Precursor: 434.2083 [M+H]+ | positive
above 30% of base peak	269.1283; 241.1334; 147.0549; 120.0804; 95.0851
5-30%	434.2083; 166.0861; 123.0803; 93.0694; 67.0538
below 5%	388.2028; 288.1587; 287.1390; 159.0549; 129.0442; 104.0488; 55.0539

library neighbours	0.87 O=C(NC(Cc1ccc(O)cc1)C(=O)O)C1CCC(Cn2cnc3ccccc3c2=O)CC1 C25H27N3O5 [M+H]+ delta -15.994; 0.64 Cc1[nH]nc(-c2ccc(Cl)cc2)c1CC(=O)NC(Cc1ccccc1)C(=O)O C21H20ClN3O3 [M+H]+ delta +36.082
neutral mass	433.2002
formula	C25H27N3O4
fragments	241.1334 C15H17N2O+; 147.0549 C8H7N2O+; 95.0851 C7H11+
smiles	O=C(NC(Cc1ccccc1)C(=O)O)C1CCC(Cn2cnc3ccccc3c2=O)CC1
instrument	Orbitrap ID-X
collision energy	stepped or merged NCE 20/30/60
